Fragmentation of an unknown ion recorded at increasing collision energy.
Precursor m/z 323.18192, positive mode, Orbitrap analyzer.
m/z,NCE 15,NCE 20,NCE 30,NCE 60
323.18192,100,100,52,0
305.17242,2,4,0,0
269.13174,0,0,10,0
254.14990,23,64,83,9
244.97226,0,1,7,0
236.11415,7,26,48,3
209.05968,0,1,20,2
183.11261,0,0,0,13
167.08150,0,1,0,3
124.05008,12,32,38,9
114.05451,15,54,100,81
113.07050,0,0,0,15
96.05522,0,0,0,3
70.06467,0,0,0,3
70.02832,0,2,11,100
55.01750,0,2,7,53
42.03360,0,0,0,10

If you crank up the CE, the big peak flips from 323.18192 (C14H23N6O3+) to 70.02832 (C3H4NO+).
Adduct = [M+H]+
Fragments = 254.14990 C12H20N3O3+, 236.11415 C10H14N5O2+, 183.11261 C9H15N2O2+, 124.05008 C5H6N3O+, 114.05451 C5H8NO2+, 113.07050 C5H9N2O+, 70.02832 C3H4NO+, 55.01750 C3H3O+
Formula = C14H22N6O3
Name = 4-({4-[3-(1H-1,2,4-triazol-1-yl)propanoyl]-1-piperazinyl}carbonyl)morpholine
Smiles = O=C(CCn1cncn1)N1CCN(C(=O)N2CCOCC2)CC1
